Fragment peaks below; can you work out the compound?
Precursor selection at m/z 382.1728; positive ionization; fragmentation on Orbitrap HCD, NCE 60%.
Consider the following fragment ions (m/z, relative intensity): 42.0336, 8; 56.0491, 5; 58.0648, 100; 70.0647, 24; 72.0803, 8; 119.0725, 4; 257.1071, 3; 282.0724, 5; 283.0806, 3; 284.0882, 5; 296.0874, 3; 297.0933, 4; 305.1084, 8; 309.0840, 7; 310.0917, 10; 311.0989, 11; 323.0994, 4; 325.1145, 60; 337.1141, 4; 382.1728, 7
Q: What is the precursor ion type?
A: [M+H]+
Q: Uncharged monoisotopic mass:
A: 381.1653
Q: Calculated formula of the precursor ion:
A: C22H22F2N3O+
Q: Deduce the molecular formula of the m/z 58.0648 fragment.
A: C3H8N+
Q: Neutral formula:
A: C22H21F2N3O
Q: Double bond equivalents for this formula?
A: 13
Q: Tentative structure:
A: CN1CCN(c2ccc(-c3ccncc3-c3cc(F)c(O)c(F)c3)cc2)CC1
